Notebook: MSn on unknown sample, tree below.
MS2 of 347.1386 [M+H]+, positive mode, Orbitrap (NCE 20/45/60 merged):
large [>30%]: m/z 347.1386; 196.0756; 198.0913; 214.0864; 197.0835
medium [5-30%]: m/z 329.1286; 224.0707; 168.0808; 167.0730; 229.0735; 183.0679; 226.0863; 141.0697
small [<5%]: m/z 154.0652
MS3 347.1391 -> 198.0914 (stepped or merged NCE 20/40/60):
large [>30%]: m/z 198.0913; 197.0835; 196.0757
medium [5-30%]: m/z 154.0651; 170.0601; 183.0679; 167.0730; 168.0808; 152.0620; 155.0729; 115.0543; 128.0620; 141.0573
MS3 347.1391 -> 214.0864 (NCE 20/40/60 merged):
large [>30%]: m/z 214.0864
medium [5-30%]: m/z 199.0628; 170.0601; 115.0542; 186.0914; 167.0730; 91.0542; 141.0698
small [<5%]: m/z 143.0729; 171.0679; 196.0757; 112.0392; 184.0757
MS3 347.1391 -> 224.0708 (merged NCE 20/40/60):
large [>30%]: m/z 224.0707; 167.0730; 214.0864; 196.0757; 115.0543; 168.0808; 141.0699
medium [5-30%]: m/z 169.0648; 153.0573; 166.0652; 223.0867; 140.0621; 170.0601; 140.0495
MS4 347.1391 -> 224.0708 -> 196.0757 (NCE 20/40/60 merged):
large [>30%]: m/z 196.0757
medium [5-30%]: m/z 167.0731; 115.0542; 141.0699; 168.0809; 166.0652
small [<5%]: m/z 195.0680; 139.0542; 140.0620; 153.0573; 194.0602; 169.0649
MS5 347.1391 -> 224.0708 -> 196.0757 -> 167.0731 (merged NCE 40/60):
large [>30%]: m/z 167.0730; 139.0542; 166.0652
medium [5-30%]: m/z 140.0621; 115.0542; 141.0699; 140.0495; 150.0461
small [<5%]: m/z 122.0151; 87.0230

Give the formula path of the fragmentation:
C21H19N2O3+ -(C8H7NO2)-> C13H12NO+
C21H19N2O3+ -(C7H9NO)-> C14H10NO2+ -(CO)-> C13H10NO+ -(CHO)-> C12H9N+
Formula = C21H18N2O3
Smiles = Cc1cccc(O)c1NC(=O)c1cncc(-c2ccc3c(c2)CCO3)c1
